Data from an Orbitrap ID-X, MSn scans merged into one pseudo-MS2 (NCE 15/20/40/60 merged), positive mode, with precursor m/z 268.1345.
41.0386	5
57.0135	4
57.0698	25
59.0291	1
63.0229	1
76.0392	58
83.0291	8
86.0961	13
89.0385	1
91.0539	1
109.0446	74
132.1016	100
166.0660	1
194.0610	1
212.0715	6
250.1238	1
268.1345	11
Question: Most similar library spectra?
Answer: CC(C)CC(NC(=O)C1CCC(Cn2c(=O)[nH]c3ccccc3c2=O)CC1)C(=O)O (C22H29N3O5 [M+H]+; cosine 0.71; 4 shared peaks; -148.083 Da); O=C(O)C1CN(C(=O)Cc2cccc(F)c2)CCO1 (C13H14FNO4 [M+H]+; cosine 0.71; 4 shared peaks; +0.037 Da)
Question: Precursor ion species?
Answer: [M+H]+
Question: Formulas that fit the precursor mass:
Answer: C14H18FNO3 (+0.6 ppm), C11H23Cl2N3 (+1.2 ppm), C9H19ClFN5O (+3.8 ppm), C9H22ClN5S (-4.6 ppm); 10 CHNOPSFCl formulas within 5 ppm
Question: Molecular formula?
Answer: C14H18FNO3
Question: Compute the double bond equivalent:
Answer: 6
Question: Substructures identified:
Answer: carboxylic acid, amide, benzene ring, aryl fluoride
Question: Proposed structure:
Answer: CCC(C)N(CC(=O)O)C(=O)Cc1ccccc1F
